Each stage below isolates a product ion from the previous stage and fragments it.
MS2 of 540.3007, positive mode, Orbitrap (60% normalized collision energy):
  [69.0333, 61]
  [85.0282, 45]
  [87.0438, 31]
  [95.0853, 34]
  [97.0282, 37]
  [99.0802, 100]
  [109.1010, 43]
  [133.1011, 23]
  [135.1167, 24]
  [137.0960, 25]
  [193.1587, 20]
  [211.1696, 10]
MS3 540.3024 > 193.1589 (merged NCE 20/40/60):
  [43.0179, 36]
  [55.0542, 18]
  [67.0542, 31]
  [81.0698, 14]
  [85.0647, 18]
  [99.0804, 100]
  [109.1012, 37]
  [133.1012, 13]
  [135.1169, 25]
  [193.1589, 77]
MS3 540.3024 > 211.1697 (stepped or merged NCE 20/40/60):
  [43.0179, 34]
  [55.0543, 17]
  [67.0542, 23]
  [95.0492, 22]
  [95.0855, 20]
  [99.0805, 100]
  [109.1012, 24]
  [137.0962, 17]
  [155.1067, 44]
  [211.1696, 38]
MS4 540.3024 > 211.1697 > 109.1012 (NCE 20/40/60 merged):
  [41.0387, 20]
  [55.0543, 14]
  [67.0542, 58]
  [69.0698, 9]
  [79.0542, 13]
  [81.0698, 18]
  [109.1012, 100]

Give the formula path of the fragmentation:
C24H46NO12+ -(C11H25NO11)-> C13H21O+
C24H46NO12+ -(C11H23NO10)-> C13H23O2+ -(C5H10O2)-> C8H13+
Ionization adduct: [M+NH4]+. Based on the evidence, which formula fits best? C24H42O12. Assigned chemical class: Organic oxygen compounds > Organooxygen compounds > Carbohydrates and carbohydrate conjugates. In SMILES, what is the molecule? CC1CCC2(O1)C(C)(C)CC(OC1OC(COC3OCC(O)(CO)C3O)C(O)C(O)C1O)CC2(C)O.
